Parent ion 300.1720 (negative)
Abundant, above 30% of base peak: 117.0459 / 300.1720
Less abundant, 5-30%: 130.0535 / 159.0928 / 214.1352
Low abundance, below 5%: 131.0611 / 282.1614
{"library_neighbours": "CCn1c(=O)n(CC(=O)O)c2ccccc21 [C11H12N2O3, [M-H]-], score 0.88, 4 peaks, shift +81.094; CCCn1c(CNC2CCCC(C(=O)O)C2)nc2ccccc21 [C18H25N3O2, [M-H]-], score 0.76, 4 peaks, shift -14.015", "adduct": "[M-H]-", "neutral_mass": "301.1790", "candidate_formulas": "C17H23N3O2 (+0.8 ppm), C10H23N9S (-1.4 ppm), C15H22F3N3 (+8.9 ppm); 15 CHNOPSFCl formulas within 10 ppm", "formula": "C17H23N3O2", "smiles": "CCCn1c(CN2CCCC2CC(=O)O)nc2ccccc21", "instrument": "Bruker timsTOF Pro 2", "collision_energy": "20/40/60 eV combined", "ccs": "174.5"}
